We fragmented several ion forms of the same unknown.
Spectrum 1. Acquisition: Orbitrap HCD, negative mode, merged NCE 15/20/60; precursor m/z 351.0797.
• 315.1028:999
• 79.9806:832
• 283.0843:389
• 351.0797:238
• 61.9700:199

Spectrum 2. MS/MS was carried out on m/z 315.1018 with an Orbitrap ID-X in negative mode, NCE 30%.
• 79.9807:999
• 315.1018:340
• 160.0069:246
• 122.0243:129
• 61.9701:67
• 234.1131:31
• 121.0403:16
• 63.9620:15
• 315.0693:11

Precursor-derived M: 316.1103 from 351.0797 as [M+Cl]-; 316.1091 from 315.1018 as [M-H]-.
{"formula": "C13H20N2O5S", "fragments": "from the [M+Cl]- precursor, 315.1028 C13H19N2O5S-", "smiles": "CCC1(NC(=O)c2cc(S(N)(=O)=O)c(C)o2)CCOCC1", "name": "N-(4-ethyloxan-4-yl)-5-methyl-4-sulfamoylfuran-2-carboxamide"}
